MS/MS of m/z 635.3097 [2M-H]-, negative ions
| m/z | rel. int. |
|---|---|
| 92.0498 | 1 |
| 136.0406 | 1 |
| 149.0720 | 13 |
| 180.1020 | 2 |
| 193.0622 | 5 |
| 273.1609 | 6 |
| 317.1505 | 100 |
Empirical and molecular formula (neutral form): C17H22N2O4. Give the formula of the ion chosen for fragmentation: C34H43N4O8-. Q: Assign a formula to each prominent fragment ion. 317.1505 C17H21N2O4-; 273.1609 C16H21N2O2-; 193.0622 C9H9N2O3-; 149.0720 C8H9N2O-. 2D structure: O=C(CCC1CCCC1)NCC(=O)Nc1cccc(C(=O)O)c1. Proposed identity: 3-[2-(3-cyclopentylpropanamido)acetamido]benzoic acid. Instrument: Bruker timsTOF Pro 2. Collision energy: 40 eV. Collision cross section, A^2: 245.7.
